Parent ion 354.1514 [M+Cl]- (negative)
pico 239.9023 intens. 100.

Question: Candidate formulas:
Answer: C18H26ClN3 (+1.5 ppm), C8H24ClF2N9 (+2.7 ppm), C16H22FN5O (+3.6 ppm); 10 CHNOPSFCl formulas within 5 ppm
Question: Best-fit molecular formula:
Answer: C18H26ClN3
Question: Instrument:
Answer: Orbitrap ID-X
Question: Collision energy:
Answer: NCE 15%
